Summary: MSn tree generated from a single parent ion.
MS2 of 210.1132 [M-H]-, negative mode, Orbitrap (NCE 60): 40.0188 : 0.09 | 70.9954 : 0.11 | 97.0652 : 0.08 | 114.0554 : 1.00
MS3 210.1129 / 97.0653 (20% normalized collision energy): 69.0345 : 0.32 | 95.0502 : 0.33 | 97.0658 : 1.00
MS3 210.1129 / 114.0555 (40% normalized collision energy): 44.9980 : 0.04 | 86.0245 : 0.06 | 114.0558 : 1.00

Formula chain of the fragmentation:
C11H16NO3-, minus C5H7NO2 gives C6H9O-
C11H16NO3-, minus C6H8O gives C5H8NO2-
Candidate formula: C11H17NO3
Suggested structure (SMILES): O=C(O)C1CCCN1C(=O)C1CCCC1
